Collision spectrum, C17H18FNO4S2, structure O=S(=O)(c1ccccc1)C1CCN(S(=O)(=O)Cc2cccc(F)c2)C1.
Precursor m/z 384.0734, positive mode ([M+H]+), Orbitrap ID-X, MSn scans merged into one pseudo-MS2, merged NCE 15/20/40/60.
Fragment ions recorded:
tall [above 30% of base peak]: 109.0447 [C7H6F+] 320.1114
medium [5-30%]: 70.0650 [C4H8N+] 83.0290 68.0493 [C4H6N+] 57.0134
